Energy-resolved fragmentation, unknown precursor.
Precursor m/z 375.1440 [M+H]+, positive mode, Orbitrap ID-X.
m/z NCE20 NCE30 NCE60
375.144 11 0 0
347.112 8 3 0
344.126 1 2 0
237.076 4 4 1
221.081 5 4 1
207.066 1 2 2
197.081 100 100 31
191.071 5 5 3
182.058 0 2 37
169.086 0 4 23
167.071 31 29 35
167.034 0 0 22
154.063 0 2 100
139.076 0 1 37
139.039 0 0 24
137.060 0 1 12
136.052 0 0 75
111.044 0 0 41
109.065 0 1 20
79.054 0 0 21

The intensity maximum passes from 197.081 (C10H13O4+) at low energy to 154.063 (C8H10O3+) at high energy.
Formula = C20H22O7
Class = Furanoisoflavonoids
Smiles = COc1cc2c(cc1OC)C1Oc3c(cc(OC)c(OC)c3OC)C1CO2
Name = 2,3,8,9,10-pentamethoxy-6a,11a-dihydro-6H-[1]benzofuro[3,2-c]chromene
